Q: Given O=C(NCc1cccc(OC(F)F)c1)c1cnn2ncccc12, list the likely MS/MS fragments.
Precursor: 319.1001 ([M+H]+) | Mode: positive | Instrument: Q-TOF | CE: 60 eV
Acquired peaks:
(63.0227 8%); (77.0387 31%); (79.0542 10%); (83.0292 46%); (89.0380 10%); (90.0336 8%); (107.0492 66%); (109.0447 84%); (118.0407 6%); (120.0560 9%); (146.0353 100%); (157.0468 25%)
CCS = 174.2
